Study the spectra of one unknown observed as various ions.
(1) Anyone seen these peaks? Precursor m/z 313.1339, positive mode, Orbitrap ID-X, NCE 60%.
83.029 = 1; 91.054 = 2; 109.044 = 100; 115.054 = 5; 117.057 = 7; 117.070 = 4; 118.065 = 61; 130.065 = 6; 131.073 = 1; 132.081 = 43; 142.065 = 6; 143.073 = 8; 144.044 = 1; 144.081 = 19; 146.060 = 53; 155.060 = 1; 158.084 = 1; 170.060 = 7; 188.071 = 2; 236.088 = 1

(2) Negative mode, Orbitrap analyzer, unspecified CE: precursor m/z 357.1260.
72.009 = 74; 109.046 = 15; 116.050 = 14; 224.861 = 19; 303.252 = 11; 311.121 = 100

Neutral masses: 312.1266 from 313.1339 as [M+H]+; 312.1278 from 357.1260 as [M+HCOO]-.
Elemental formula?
C18H17FN2O2
Fragmentation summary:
from the [M+H]+ precursor, 146.060 C9H8NO+; 144.081 C10H10N+; 132.081 C9H10N+; 118.065 C8H8N+; 109.044 C7H6F+
Predicted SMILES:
C(c1c[nH]c2ccccc12)C(NCc1ccccc1F)C(=O)O
Known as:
N-(2-fluorobenzyl)tryptophan
